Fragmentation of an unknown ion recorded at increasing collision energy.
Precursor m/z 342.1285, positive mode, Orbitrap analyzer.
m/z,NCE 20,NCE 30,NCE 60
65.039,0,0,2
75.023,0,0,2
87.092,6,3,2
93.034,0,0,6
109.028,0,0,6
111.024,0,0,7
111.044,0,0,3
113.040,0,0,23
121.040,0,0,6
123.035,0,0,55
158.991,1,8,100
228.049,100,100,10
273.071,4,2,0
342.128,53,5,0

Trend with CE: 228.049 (C10H11FNO2S+) dominant early, 158.991 (C6H4FO2S+) dominant late.
- What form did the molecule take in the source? [M+H]+
- Which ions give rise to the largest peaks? 228.049 C10H11FNO2S+; 158.991 C6H4FO2S+
- Molecular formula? C15H20FN3O3S
- Structure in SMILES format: O=C(C1CCCN1S(=O)(=O)c1ccccc1F)N1CCNCC1
